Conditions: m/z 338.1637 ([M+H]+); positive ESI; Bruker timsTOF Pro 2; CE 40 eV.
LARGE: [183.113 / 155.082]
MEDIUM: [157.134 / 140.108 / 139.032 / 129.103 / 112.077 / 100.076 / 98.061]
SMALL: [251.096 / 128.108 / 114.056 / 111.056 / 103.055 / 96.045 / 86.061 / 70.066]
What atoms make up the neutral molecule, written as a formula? C17H24ClN3O2
Can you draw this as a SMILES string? O=C(NCCc1cccc(Cl)c1)N1CCC(N2CCOCC2)C1
